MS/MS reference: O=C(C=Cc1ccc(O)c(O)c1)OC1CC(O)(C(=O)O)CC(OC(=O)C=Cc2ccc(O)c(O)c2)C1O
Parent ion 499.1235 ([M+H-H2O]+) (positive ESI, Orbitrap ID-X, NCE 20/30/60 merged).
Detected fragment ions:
89.0382[5],95.0491[2],117.0333[6],135.0438[17],145.0282[15],163.0388[100],319.0820[21],499.1249[8]
